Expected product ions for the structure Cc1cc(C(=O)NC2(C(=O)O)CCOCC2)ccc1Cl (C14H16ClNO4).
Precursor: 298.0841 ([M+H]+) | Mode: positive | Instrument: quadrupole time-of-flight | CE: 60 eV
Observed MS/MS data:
Tall, > 30 % | 89.0386 / 125.0156
Medium, 5–30 % | 90.0463 / 98.9999 / 153.0105
Collision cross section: 165.7
